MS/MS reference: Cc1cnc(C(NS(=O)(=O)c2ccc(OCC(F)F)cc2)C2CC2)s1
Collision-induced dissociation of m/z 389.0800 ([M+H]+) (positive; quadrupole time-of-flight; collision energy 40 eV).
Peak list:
112.0222(4)
137.0302(23)
150.0377(40)
152.0534(100)
CCS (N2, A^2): 187.8
